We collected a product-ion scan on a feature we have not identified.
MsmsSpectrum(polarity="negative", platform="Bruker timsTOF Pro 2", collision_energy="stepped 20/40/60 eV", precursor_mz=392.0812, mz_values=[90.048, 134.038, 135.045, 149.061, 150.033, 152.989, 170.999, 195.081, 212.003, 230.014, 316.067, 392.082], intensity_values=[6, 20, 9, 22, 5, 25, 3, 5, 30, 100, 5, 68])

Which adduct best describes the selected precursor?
[M-H]-
What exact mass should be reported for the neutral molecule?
393.0882
Can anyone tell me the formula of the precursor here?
C18H18NO7S-
Base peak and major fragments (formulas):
230.014 C8H8NO5S-, 212.003 C8H6NO4S-, 149.061 C9H9O2-
Can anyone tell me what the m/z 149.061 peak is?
C9H9O2-
Product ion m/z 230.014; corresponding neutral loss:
C10H10O2
Which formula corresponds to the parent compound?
C18H19NO7S
Double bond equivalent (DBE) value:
10
Anyone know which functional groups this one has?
carboxylic acid; ester; methoxy; sulfonamide; benzene ring
Predicted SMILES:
COC(=O)c1ccc(OC)c(S(=O)(=O)NCCc2ccc(C(=O)O)cc2)c1
